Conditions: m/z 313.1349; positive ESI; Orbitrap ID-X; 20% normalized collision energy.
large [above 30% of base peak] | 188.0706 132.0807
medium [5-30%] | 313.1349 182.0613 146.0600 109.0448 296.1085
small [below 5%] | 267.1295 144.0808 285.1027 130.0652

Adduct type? [M+H]+. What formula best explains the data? C18H17FN2O2. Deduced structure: c1(CNC(Cc2c[nH]c3ccccc23)C(=O)O)ccccc1F. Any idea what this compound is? N-(2-fluorobenzyl)tryptophan.
